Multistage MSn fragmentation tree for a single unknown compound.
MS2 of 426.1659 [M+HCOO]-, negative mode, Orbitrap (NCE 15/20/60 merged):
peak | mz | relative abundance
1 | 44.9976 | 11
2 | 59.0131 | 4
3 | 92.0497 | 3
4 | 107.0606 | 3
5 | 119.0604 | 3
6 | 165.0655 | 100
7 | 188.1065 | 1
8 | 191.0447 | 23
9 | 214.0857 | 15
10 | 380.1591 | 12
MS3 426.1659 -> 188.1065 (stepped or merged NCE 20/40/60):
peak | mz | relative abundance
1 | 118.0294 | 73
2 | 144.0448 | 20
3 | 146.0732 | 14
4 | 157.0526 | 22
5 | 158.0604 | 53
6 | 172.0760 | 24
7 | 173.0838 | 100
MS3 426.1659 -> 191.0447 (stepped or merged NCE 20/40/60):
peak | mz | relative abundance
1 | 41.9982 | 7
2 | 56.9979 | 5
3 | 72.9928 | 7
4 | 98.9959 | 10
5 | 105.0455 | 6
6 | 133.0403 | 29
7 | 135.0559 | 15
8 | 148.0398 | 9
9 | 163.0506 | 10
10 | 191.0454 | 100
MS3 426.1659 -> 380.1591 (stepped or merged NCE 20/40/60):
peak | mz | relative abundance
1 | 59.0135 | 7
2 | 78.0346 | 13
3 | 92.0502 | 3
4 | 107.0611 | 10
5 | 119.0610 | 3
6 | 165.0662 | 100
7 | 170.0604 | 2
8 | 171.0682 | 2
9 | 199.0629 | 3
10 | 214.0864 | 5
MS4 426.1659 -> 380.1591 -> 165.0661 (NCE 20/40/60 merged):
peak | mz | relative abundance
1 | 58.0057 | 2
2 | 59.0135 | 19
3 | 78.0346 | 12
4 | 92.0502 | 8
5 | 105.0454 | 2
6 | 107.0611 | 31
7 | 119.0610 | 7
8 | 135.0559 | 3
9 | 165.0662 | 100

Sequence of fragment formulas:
C22H24N3O6- -(CH2O2)-> C21H22N3O4- -(C13H13NO2)-> C8H9N2O2-
Formula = C21H23N3O4
Smiles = n1ccc(CNC(=O)C2OCC(=O)N(C3CC3)C2c2ccc(OC)cc2)cc1
